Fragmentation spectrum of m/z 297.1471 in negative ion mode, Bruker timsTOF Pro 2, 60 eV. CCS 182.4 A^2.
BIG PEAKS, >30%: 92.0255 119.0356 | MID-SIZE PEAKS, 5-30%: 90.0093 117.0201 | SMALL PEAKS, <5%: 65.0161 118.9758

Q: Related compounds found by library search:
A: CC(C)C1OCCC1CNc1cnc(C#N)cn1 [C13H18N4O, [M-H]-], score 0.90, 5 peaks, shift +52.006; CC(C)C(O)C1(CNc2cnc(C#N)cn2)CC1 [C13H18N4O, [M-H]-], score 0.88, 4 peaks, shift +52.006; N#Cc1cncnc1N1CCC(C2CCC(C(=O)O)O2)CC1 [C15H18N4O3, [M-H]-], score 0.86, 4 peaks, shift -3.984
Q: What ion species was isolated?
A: [M-H]-
Q: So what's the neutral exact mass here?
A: 298.1542
Q: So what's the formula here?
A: C15H18N6O
Q: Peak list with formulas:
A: 119.0356 C5H3N4-; 117.0201 C5HN4-; 92.0255 C4H2N3-
Q: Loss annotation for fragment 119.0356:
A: C10H14N2O
Q: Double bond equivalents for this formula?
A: 10
Q: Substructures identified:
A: nitrile, pyrazole
Q: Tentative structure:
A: CCn1cc(C2OCCC2CNc2cnc(C#N)cn2)cn1
